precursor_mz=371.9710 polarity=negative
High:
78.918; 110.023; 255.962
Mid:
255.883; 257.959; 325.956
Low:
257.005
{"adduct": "[M+HCOO]-", "formula": "C10H9BrF3NO3", "fragments": "255.962 C9H7BrNO3-, 110.023 C3H3F3N-, 78.918 Br-", "diagnostic_ions": "78.918 = bromide", "groups": "amide, alcohol, pyrrolidine, furan, trifluoromethyl, aryl bromide", "smiles": "O=C(c1ccc(Br)o1)N1CCC(O)(C(F)(F)F)C1", "instrument": "Bruker timsTOF Pro 2", "collision_energy": "20/40/60 eV combined", "ccs": "176.9"}
